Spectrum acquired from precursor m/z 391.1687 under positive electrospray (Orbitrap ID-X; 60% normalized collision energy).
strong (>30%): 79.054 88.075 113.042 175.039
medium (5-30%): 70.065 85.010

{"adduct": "[M+H]+", "candidate_formulas": "C20H26N2O4S (+0.2 ppm), C15H27ClN6O2S (+2.4 ppm), C15H26F4N2O3S (+3.6 ppm); 63 CHNOPSFCl formulas within 5 ppm", "formula": "C20H26N2O4S", "fragments": "175.039 C10H7O3+, 113.042 C6H9S+, 88.075 C4H10NO+, 85.010 C4H5S+, 70.065 C4H8N+", "smiles": "COc1cccc2cc(C(=O)NCC3(N4CCOCC4)CCSCC3)oc12"}
